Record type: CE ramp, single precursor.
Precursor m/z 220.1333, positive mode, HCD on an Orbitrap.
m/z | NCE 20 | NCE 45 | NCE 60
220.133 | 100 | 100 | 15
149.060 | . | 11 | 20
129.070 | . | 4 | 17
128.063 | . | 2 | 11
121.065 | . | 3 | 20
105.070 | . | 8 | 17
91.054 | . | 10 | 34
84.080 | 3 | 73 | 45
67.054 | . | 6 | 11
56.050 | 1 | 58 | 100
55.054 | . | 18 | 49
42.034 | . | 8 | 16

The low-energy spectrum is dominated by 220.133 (C13H18NO2+), the high-energy spectrum by 56.050 (C3H6N+).
1. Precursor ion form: [M+H]+
2. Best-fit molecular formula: C13H17NO2
3. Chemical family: Piperidines
4. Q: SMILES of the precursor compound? c1(C(=O)OC)ccc(C2CCNCC2)cc1
